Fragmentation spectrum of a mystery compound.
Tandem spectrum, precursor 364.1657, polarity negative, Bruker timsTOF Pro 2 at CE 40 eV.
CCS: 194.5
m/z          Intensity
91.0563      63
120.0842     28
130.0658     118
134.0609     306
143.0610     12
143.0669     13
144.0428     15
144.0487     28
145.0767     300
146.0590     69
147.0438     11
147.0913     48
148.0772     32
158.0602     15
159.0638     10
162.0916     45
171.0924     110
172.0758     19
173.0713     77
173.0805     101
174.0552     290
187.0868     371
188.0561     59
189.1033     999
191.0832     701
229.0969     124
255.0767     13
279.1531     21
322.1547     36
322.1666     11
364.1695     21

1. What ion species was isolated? [M-H]-
2. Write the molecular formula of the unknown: C21H23N3O3
3. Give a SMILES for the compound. CC(=O)Nc1cccc2c1CCN(C(=O)CNC(=O)c1ccccc1C)C2
